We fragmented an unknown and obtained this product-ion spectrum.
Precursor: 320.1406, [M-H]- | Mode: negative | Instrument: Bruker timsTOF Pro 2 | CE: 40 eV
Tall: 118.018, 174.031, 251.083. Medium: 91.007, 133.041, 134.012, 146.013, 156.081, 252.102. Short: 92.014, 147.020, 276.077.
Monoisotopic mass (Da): 321.1477
Which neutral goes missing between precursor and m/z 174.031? C11H14
Anyone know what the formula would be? C19H19N3O2
Rings/DBs: 12
Best-matching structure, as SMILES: Cc1noc2ncc(C(=O)NCC3(c4ccccc4)CCC3)cc12
